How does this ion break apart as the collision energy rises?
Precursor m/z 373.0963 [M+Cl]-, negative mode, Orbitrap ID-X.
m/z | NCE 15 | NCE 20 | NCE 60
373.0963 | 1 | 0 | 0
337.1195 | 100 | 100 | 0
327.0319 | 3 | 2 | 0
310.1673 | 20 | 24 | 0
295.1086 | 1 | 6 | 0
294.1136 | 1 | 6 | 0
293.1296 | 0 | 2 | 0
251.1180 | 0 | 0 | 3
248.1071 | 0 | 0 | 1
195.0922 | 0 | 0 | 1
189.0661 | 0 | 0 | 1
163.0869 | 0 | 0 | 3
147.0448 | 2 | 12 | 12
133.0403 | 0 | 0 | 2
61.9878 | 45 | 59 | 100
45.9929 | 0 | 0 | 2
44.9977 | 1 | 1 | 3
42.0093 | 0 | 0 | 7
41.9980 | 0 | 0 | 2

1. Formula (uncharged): C19H18N2O4
2. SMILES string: CCC(=O)Nc1ccc(NC(=O)CC2OC(=O)c3ccccc32)cc1
